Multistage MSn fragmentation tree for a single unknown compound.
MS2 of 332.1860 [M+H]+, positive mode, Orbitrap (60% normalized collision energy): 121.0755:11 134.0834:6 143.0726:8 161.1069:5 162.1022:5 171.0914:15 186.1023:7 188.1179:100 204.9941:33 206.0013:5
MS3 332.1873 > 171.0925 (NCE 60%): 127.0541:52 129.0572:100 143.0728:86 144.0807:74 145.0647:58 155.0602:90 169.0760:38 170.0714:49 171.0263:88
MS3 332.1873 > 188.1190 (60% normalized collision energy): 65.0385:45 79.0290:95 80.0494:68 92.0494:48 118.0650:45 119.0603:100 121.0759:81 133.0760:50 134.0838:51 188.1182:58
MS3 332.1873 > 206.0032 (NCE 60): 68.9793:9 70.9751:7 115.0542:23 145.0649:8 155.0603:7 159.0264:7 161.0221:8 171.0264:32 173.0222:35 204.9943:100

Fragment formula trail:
C20H22N5+ -(C9H11N3)-> C11H11N2+
C20H22N5+ -(C9H8N2)-> C11H14N3+
FORMULA: C20H21N5
SMILES: c1ccc2c(N3CCN(c4ccc(C5CC5)nn4)CC3)ccnc2c1
